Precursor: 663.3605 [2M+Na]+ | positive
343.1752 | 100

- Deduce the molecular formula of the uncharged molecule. C16H24N4O3
- MS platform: Bruker timsTOF Pro 2
- Which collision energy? 20 eV
- CCS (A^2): 273.6
